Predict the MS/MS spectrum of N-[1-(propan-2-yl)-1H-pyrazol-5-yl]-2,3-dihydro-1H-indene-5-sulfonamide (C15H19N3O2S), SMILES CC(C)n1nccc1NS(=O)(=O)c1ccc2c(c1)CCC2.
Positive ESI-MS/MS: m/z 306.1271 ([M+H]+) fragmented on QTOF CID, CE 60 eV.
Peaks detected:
[83.048, 48%] / [91.054, 68%] / [115.055, 100%] / [117.070, 51%] / [143.066, 15%] / [170.072, 22%] / [171.092, 58%]
CCS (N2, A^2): 172.8
